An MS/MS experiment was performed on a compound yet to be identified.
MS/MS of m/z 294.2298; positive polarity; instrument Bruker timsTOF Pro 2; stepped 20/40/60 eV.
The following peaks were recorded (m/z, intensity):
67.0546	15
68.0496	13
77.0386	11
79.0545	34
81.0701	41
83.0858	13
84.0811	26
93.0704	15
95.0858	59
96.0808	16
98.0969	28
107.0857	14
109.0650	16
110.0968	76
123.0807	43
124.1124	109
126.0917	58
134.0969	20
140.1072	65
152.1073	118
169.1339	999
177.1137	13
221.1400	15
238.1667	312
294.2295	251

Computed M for [M+H]+: 294.2298 - 1.0073 = 293.2225
Accurate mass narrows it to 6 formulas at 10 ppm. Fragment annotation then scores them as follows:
C12H28FN5O2 -0.6 ppm, 3%
C13H32N3O2P -2.4 ppm, 4%
C15H27N5O +3.3 ppm, 100%
C14H31NO5 +7.8 ppm, 0%
C12H31N5OS -8.2 ppm, 3%
Top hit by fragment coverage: C15H27N5O [+3.3 ppm, RDBE 5]
Key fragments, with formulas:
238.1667 C11H20N5O+, loss of butene (C4H8)
169.1339 C9H17N2O+, loss of C6H11N3
152.1073 C9H14NO+, loss of C6H14N4
140.1072 C8H14NO+, loss of C7H14N4
124.1124 C8H14N+, loss of C7H14N4O
110.0968 C7H12N+, loss of C8H16N4O
95.0858 C7H11+, loss of C8H17N5O
Suggested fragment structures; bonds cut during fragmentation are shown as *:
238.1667 *n1ncnc1CN1CCCC(CC(N)=O)CC1
169.1339 *CN1CCCC(CC(N)=O)CC1
152.1073 *CN1CCCC(CC(*)=O)CC1
124.1124 *CC1CCCN(C*)CC1
Assigned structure C(c1ncnn1C(C)(C)C)N1CCCC(CC(N)=O)CC1; molecular formula C15H27N5O.
